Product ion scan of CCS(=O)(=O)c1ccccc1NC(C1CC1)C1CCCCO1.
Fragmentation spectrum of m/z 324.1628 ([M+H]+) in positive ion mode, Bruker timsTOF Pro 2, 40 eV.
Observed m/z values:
67.0552: 11 = C5H7+
69.0709: 10 = C5H9+
77.0394: 10 = C6H5+
79.0550: 27 = C6H7+
81.0706: 7 = C6H9+
83.0498: 22 = C5H7O+
85.0659: 46 = C5H9O+
91.0548: 5 = C7H7+
93.0704: 34 = C7H9+
95.0862: 24 = C7H11+
97.0654: 42 = C6H9O+
97.1018: 3 = C7H13+
105.0709: 3 = C8H9+
109.1011: 2 = C8H13+
111.0811: 21 = C7H11O+
121.1017: 15 = C9H13+
139.1123: 100 = C9H15O+
152.0190: 3 = C7H6NOS+
186.0600: 3 = C8H12NO2S+
198.0590: 8 = C9H12NO2S+
